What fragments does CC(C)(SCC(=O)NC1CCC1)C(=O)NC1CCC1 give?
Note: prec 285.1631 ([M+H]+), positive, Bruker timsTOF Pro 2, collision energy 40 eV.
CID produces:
(112.112, 100%) = C7H14N+; (186.095, 89%) = C9H16NOS+; (132.048, 72%) = C5H10NOS+; (87.026, 38%) = C4H7S+; (84.081, 36%) = C5H10N+; (115.022, 35%) = C5H7OS+; (72.081, 33%) = C4H10N+; (95.086, 12%); (140.108, 11%) = C8H14NO+; (70.065, 7%) = C4H8N+; (86.060, 6%) = C4H8NO+; (188.090, 6%); (144.048, 6%) = C6H10NOS+; (112.075, 5%) = C6H10NO+; (69.034, 5%) = C4H5O+; (99.027, 4%) = C5H7S+
Ion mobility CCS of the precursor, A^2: 172.8
